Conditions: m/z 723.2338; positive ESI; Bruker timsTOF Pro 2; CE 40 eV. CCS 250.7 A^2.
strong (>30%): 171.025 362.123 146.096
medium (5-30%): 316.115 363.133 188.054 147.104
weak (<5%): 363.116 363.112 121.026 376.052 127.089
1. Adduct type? [2M+H]+
2. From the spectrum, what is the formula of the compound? C19H17F2NO4
3. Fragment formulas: 171.025 C8H5F2O2+, 147.104 C10H13N+, 146.096 C10H12N+
4. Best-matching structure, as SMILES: O=C(O)C1CCC(c2ccccc2)N1C(=O)c1ccc(OC(F)F)cc1
5. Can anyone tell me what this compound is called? (5S)-1-[4-(difluoromethoxy)benzoyl]-5-phenylpyrrolidine-2-carboxylic acid
